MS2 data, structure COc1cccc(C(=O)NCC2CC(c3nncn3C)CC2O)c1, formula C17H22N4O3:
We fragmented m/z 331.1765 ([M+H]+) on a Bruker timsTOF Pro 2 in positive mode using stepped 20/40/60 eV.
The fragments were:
- ABUNDANT (> 30 %): 107.0502 / 135.0450 / 162.1034 / 313.1664 / 331.1770
- LESS ABUNDANT (5–30 %): 77.0398 / 92.0269 / 147.0796 / 180.1145
- LOW ABUNDANCE (≤ 5 %): 79.0554 / 84.0570 / 146.0722 / 150.1032 / 179.1299 / 295.1557
